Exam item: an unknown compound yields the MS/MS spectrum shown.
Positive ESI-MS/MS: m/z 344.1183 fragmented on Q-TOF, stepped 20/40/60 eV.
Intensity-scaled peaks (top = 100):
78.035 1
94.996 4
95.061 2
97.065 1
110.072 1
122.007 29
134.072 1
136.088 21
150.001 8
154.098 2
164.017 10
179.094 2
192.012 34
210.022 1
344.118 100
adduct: [M+H]+
formula: C16H17N5O2S
smiles: Cc1oc(-c2cccs2)nc1C(=O)NC1CCc2nnc(C)n2C1
